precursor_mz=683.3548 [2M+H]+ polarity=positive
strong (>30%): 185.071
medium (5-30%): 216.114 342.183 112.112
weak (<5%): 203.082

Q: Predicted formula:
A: C19H23N3O3
Q: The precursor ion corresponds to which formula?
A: C38H47N6O6+
Q: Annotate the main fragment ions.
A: 342.183 C19H24N3O3+; 216.114 C12H14N3O+; 185.071 C11H9N2O+; 112.112 C7H14N+
Q: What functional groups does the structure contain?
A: carboxylic acid, amide, benzene ring, pyrazole
Q: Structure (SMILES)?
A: Cc1nn(-c2ccccc2)cc1C(=O)N(C)C1(C(=O)O)CCCCC1
Q: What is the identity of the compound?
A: 1-(N-methyl-3-methyl-1-phenyl-1H-pyrazole-4-amido)cyclohexane-1-carboxylic acid
Q: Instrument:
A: Bruker timsTOF Pro 2
Q: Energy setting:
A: 60 eV
Q: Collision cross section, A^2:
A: 257.9
